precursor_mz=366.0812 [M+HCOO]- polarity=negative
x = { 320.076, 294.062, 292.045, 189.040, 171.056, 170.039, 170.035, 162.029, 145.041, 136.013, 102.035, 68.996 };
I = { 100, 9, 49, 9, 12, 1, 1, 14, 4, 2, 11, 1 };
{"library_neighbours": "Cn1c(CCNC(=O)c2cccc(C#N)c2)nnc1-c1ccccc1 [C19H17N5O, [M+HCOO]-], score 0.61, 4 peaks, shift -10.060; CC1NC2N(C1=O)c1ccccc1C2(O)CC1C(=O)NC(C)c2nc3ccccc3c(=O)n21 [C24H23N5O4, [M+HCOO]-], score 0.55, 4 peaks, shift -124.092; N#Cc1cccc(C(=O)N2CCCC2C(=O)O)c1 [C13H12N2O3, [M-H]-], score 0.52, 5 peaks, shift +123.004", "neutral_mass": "321.0837", "candidate_formulas": "C14H18F3NS2 (-0.9 ppm), C14H10F3N5O (-2.3 ppm), C10H15N3O9 (+6.8 ppm), C12H16FNO8 (-9.3 ppm), C12H20NO5PS (+9.4 ppm); 68 CHNOPSFCl formulas within 10 ppm", "formula": "C14H10F3N5O", "precursor_ion": "C15H11F3N5O3-", "fragments": "320.076 C14H9F3N5O-, 292.045 C12H5F3N5O-, 162.029 C5H3F3N3-", "groups": "amide; nitrile; benzene ring; trifluoromethyl", "smiles": "N#Cc1cccc(C(=O)N2CCn3c(nnc3C(F)(F)F)C2)c1", "instrument": "Bruker timsTOF Pro 2", "collision_energy": "stepped 20/40/60 eV", "ccs": "177.7"}
